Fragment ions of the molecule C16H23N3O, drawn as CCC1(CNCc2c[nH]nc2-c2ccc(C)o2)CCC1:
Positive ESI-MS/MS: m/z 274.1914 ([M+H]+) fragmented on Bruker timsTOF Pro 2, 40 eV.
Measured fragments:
minor, up to 5%: [89.0388,92.0501,105.0454,131.0614,143.0613]
intermediate, 5 to 30%: [77.0391,79.0549,116.0504,118.0534,119.0613,132.0457,132.0691,134.0608]
dominant, over 30%: [106.0657,133.0770,161.0717]
